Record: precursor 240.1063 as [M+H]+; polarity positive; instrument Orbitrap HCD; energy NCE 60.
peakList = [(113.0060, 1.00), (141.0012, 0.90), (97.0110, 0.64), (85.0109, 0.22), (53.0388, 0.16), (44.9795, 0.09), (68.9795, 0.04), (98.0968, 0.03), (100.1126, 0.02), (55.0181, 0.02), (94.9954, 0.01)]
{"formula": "C12H17NO2S", "precursor_ion": "C12H18NO2S+", "smiles": "c1(CN2CCCC(C)C2)ccc(C(=O)O)s1"}
